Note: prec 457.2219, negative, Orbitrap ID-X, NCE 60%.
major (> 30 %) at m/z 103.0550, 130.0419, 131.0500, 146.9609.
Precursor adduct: [M-H]-. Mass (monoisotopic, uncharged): 458.2305. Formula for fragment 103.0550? C8H7-. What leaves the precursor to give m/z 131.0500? C17H26O6. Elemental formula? C26H34O7. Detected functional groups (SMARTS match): carboxylic acid, ester, methoxy, epoxide, prenyl. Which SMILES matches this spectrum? COC1C(OC(=O)C=CC=CC=CC=CC(=O)O)CCC2(CO2)C1C1(C)OC1CC=C(C)C. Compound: fumagillin. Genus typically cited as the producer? Aspergillus.
